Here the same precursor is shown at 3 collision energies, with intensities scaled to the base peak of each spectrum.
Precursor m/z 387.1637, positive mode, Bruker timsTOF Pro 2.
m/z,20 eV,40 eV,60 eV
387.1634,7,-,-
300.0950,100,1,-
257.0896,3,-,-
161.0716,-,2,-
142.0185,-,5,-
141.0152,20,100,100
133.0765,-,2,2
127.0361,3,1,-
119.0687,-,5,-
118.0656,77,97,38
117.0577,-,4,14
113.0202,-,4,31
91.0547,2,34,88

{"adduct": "[M+H]+", "fragments": "300.0950 C16H12F2N3O+; 118.0656 C8H8N+; 113.0202 C6H3F2+; 91.0547 C7H7+", "formula": "C20H20F2N4O2", "name": "N-{[5-(2,4-difluorophenyl)-1,2,4-oxadiazol-3-yl]methyl}-2-[(morpholin-4-yl)methyl]aniline", "smiles": "Fc1ccc(-c2nc(CNc3ccccc3CN3CCOCC3)no2)c(F)c1"}
